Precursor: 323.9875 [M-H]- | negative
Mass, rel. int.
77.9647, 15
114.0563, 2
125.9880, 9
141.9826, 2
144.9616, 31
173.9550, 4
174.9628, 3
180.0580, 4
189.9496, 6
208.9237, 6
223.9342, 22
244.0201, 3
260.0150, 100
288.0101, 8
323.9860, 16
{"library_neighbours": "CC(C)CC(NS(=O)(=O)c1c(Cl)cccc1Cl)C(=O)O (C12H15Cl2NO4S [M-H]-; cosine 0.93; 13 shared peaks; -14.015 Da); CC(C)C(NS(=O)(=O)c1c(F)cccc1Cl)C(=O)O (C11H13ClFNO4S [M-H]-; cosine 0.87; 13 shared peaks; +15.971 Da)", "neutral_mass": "324.9942", "formula": "C11H13Cl2NO4S", "fragments": "260.0150 C10H11ClNO3S-; 223.9342 C6H4Cl2NO2S-; 144.9616 C6H3Cl2-", "smiles": "CC(C)C(NS(=O)(=O)c1c(Cl)cccc1Cl)C(=O)O", "name": "2-(2,6-dichlorobenzenesulfonamido)-3-methylbutanoic acid", "instrument": "Bruker timsTOF Pro 2", "collision_energy": "stepped 20/40/60 eV", "ccs": "160.7"}
